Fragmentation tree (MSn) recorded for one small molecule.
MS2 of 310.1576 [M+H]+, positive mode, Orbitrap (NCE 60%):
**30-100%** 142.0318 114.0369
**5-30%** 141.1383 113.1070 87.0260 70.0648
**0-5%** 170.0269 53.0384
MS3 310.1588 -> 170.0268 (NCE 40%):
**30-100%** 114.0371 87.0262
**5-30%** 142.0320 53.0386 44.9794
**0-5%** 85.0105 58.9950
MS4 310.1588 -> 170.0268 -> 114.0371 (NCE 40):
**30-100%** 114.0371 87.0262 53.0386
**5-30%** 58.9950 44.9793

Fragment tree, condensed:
C15H24N3O2S+ -(C8H16N2)-> C7H8NO2S+ -(C2O2)-> C5H8NS+
1. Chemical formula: C15H23N3O2S
2. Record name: 3-(2-{[1,3'-bipyrrolidin]-1'-yl}-2-oxoethyl)-4,5-dimethyl-2,3-dihydro-1,3-thiazol-2-one
3. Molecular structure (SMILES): Cc1sc(=O)n(CC(=O)N2CCC(N3CCCC3)C2)c1C
